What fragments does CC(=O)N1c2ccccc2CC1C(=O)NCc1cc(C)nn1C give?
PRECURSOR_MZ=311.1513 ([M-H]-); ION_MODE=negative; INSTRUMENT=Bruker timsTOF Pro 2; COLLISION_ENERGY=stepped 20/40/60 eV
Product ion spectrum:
269.1410:100
116.0502:23
95.0617:7
144.0455:5
311.1518:3
Ion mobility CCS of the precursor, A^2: 177.1
